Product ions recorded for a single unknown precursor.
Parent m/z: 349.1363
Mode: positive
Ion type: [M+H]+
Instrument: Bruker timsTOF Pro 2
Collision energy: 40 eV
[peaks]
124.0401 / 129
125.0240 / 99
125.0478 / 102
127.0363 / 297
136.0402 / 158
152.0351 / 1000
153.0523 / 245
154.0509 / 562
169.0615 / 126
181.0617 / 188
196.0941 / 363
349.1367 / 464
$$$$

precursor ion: C18H19F2N2O3+
formula: C18H18F2N2O3
rdbe: 10
groups: amide; methoxy; benzene ring; pyridine; pyrrolidine; aryl fluoride
smiles: COc1cc(=O)[nH]cc1C(=O)N1CCCC1Cc1cc(F)ccc1F
name: 5-{2-[(2,5-difluorophenyl)methyl]pyrrolidine-1-carbonyl}-4-methoxy-1,2-dihydropyridin-2-one
